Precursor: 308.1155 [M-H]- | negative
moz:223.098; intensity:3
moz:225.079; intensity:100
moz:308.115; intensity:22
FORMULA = C16H15N5O2
SMILES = Cc1cc(C(=O)Nc2cccc(-c3nc(C4CC4)n[nH]3)c2)on1
INSTRUMENT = Bruker timsTOF Pro 2
COLLISION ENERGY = 20 eV
CCS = 182.3
